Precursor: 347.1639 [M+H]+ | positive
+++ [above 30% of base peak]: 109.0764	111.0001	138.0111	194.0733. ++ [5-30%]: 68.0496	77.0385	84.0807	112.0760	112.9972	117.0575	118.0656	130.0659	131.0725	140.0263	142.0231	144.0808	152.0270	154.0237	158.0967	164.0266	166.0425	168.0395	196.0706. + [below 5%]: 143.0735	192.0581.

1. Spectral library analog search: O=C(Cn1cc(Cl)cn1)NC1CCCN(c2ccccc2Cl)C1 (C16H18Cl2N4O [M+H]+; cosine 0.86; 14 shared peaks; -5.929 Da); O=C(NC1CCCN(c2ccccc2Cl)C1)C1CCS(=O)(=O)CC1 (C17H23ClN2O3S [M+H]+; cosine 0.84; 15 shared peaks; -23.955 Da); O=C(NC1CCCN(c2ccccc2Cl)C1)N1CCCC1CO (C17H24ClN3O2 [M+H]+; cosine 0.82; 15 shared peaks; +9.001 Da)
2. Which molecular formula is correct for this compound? C18H23ClN4O
3. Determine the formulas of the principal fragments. 138.0111 C7H5ClN+; 111.0001 C6H4Cl+; 109.0764 C6H9N2+
4. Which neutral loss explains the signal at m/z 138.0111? C11H19N3O
5. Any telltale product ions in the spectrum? 84.0807 = tetrahydropyridinium (piperidine type)
6. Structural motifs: amide; aniline nitrogen; benzene ring; piperidine; pyrazole; aryl chloride
7. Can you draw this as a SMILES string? Cc1n[nH]c(C)c1CC(=O)NC1CCCN(c2ccccc2Cl)C1
8. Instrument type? Bruker timsTOF Pro 2
9. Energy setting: 60 eV
10. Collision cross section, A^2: 183.0
